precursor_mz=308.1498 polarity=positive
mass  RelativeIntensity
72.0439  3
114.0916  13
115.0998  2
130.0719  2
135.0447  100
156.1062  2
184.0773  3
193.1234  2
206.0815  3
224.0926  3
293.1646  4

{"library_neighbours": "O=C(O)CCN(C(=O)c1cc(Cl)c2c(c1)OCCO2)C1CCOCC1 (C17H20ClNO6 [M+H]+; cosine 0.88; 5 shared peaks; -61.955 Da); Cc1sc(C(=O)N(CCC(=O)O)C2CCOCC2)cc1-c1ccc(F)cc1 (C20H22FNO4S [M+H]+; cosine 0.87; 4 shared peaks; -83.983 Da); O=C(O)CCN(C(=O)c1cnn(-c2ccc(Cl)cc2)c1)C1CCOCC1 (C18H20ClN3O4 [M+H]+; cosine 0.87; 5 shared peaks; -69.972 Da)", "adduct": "[M+H]+", "formula": "C16H21NO5", "fragments": "135.0447 C8H7O2+, 114.0916 C6H12NO+, 72.0439 C3H6NO+", "diagnostic_ions": "135.0447 = methylenedioxybenzyl or methoxybenzoyl", "smiles": "COc1cccc(C(=O)N(CCC(=O)O)C2CCOCC2)c1", "instrument": "Bruker timsTOF Pro 2", "collision_energy": "20 eV", "ccs": "169.5"}
